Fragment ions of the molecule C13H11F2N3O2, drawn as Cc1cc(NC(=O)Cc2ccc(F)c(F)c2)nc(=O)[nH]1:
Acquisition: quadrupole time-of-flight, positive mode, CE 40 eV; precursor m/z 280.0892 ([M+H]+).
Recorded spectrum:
strong (>30%): 126.067 127.036 [C7H5F2+]
medium (5-30%): 108.056 109.040
weak (<5%): 83.061 [C4H7N2+]
